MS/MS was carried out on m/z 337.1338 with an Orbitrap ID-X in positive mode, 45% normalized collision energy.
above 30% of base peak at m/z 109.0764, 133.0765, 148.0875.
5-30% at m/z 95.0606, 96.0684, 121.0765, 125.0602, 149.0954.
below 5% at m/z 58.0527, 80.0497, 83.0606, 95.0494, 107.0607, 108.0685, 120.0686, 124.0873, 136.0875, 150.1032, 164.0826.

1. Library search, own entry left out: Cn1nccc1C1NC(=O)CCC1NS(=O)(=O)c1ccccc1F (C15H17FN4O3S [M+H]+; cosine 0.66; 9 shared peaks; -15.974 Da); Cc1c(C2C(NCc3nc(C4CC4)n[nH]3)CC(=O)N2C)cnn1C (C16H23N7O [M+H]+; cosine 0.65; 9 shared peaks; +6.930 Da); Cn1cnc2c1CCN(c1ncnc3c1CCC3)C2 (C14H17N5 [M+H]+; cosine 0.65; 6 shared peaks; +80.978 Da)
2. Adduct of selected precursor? [M+H]+
3. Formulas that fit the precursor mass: C13H25N2O4PS (-2.2 ppm), C15H20N4O3S (+2.7 ppm), C11H19F2N6O2P (-3.0 ppm), C14H22ClFN2O4 (+3.9 ppm); 32 CHNOPSFCl formulas within 5 ppm
4. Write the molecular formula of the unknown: C15H20N4O3S
5. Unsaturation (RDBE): 8
6. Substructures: methoxy; primary amine; sulfonamide; benzene ring; pyrrolidine; imidazole
7. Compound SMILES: COc1cccc(S(=O)(=O)N2CC(N)C(c3cn(C)cn3)C2)c1
